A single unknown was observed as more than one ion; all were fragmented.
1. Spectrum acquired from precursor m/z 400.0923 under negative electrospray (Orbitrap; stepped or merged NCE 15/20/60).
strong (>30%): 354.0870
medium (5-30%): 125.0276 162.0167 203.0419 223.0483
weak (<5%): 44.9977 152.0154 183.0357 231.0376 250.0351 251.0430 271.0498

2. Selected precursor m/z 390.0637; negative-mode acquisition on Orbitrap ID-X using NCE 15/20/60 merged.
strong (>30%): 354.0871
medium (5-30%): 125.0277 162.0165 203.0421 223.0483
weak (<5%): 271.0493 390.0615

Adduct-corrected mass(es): 355.0941 from 400.0923 as [M+HCOO]-; 355.0943 from 390.0637 as [M+Cl]-.
{"formula": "C16H13F4N3O2", "fragments": "from the [M+HCOO]- precursor, 354.0870 C16H12F4N3O2-, 223.0483 C11H6F3N2-, 162.0167 C6H3F3NO-", "smiles": "C1(N)(C(=O)Nc2ccc(Oc3ccc(C(F)(F)F)cn3)c(F)c2)CC1"}
